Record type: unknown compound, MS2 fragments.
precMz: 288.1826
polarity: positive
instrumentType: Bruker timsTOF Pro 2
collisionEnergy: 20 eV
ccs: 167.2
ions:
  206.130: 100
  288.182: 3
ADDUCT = [M+H]+
FORMULA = C15H21N5O
SMILES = O=C(c1ccnn1C)N1CCCCC1Cn1cc(C)cn1
